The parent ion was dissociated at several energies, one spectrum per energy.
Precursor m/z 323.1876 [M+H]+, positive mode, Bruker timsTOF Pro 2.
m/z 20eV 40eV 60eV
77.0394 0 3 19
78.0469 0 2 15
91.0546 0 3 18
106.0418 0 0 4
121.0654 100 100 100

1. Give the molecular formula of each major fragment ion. 121.0654 C8H9O+, 91.0546 C7H7+, 78.0469 C6H6+, 77.0394 C6H5+
2. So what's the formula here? C19H22N4O
3. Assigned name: 6-{4-[(4-methoxyphenyl)methyl]-1,4-diazepan-1-yl}pyridine-2-carbonitrile
4. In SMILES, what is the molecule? COc1ccc(CN2CCCN(c3cccc(C#N)n3)CC2)cc1
